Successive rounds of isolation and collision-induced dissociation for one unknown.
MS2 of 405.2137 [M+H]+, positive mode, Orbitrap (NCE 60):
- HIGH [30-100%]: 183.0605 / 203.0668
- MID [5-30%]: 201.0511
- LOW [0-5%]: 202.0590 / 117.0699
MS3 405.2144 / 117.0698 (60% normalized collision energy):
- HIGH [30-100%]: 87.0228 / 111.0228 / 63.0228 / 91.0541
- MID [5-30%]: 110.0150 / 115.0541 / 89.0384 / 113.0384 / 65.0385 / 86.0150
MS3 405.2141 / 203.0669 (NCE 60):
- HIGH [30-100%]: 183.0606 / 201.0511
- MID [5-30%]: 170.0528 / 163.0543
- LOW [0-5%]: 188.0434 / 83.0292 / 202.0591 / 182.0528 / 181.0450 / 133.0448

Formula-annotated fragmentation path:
C26H27F2N2+, minus C17H18F2N2 gives C9H9+
C26H27F2N2+, minus C13H18N2 gives C13H9F2+
formula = C26H26F2N2
class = Benzene and substituted derivatives / Diphenylmethanes
smiles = Fc1ccc(C(c2ccc(F)cc2)N2CCN(CC=Cc3ccccc3)CC2)cc1
name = flunarizine
